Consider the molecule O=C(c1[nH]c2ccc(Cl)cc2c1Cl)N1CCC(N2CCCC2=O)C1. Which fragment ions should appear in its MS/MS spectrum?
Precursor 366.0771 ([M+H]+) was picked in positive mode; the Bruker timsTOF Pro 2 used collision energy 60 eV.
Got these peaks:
5-30%	70.066 [C4H8N+], 86.061 [C4H8NO+], 95.086 [C7H11+], 110.060 [C6H8NO+], 110.097 [C7H12N+], 127.088 [C6H11N2O+]
above 30% of base peak	126.092 [C7H12NO+], 138.091 [C8H12NO+], 155.118 [C8H15N2O+], 156.961, 183.972 [C8H4Cl2N+], 211.967 [C9H4Cl2NO+]
CCS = 183.8
